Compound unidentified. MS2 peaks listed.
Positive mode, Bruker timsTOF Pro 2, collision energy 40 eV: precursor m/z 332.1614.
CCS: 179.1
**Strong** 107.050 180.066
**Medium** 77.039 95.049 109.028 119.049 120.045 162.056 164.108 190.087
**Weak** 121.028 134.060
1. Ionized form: [M+H]+
2. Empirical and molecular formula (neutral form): C17H21N3O4
3. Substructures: carboxylic acid, amide, furan, pyrazole
4. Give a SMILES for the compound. C1CCC1(CC(=O)O)NC(=O)c1ccc(Cn2nc(C)cc2C)o1
